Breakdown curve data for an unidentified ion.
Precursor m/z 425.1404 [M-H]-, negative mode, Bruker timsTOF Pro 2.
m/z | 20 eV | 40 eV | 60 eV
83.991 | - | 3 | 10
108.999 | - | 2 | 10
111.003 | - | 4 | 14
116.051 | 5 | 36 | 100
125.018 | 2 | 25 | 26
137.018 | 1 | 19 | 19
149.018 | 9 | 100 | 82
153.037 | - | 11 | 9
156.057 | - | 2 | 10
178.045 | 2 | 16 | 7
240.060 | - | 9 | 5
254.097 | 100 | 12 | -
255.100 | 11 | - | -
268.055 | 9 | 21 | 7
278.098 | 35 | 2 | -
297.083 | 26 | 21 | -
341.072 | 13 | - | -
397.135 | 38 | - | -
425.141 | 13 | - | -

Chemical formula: C20H22N6O3S
Elucidated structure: CC(C)(C)OC(=O)N1CCc2nc(NC(=O)c3cn(-c4ccccc4)nn3)sc2C1
